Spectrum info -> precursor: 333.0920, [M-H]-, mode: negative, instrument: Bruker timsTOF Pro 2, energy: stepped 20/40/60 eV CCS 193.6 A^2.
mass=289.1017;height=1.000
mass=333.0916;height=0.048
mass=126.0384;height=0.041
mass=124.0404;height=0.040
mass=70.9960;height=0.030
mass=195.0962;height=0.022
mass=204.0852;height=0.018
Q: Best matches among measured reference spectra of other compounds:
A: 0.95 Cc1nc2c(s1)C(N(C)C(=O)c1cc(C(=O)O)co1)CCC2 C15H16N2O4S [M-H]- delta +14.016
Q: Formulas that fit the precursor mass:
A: C16H18N2O4S (+1.6 ppm), C10H20F2N2O6S (-5.2 ppm), C20H10N6 (+7.7 ppm), C12H11F5N6 (+8.2 ppm), C13H19F5O2S (-9.9 ppm); 87 CHNOPSFCl formulas within 10 ppm
Q: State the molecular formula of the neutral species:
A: C16H18N2O4S
Q: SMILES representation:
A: o1cc(C(=O)O)cc1C(=O)N(C)C1CCCc2nc(CC)sc21
